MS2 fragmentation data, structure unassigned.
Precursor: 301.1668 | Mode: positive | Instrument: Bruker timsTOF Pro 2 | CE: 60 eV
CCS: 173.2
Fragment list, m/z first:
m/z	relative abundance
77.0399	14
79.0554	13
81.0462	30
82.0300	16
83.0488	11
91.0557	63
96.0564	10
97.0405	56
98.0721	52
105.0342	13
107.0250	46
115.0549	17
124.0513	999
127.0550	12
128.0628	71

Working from [M+H]+: M = 301.1668 - 1.0073 = 300.1595 Da.
Note: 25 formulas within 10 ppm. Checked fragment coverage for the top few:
C13H21FN4O3 -0.8 ppm, 100%
C16H20N4O2 +3.0 ppm, 100%
C9H17FN10O +8.1 ppm, 100%
Coverage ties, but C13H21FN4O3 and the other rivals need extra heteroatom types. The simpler C16H20N4O2 is right (+3.0 ppm; RDBE 9).
Going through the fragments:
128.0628 C10H8+, loss of C6H13N4O2
124.0513 C5H6N3O+, loss of C11H15NO
107.0250 C5H3N2O+, loss of C11H18N2O
98.0721 C4H8N3+, loss of C12H13NO2
91.0557 C7H7+, loss of C9H14N4O2; benzyl/tropylium
81.0462 C4H5N2+, loss of C12H16N2O2
Answer: C16H20N4O2, Cn1ncc(C(=O)NCC2CCOC2c2ccccc2)c1N
